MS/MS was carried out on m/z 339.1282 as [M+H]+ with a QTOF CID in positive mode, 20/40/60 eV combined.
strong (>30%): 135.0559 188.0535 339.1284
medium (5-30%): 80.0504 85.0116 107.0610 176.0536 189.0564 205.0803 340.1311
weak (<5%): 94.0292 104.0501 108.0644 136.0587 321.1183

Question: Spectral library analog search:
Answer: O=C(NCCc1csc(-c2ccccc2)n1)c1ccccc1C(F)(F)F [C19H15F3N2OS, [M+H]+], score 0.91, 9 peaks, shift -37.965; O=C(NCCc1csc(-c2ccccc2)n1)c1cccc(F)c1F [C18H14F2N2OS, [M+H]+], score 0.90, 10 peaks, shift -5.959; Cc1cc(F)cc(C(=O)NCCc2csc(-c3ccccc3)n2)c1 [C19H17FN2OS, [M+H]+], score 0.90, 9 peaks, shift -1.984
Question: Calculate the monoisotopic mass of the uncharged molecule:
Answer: 338.1201
Question: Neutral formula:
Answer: C18H18N4OS
Question: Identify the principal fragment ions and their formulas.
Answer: 205.0803 C11H13N2S+, 188.0535 C11H10NS+, 176.0536 C10H10NS+, 135.0559 C7H7N2O+, 107.0610 C6H7N2+
Question: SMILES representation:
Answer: Cc1ncc(C(=O)NCCc2csc(-c3ccccc3)n2)c(C)n1
